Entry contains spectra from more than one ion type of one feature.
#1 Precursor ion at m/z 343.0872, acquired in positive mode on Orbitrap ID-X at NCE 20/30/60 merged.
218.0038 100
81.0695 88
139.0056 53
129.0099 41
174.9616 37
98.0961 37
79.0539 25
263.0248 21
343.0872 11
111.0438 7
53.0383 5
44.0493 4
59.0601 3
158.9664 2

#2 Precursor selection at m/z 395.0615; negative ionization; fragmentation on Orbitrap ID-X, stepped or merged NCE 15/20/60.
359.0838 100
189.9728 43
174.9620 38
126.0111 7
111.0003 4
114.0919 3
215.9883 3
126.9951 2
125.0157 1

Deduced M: 360.0905 from 343.0872 as [M+H-H2O]+; 360.0921 from 395.0615 as [M+Cl]-.
1. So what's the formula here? C15H21ClN2O4S
2. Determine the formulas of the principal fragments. from the [M+Cl]- precursor, 359.0838 C15H20ClN2O4S-, 189.9728 C6H5ClNO2S-, 174.9620 C6H4ClO2S-, 114.0919 C6H12NO-, 111.0003 C6H4Cl-
3. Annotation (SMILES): O=S(=O)(NC(C)C(=O)NCC1(O)CCCC1)c1ccc(Cl)cc1
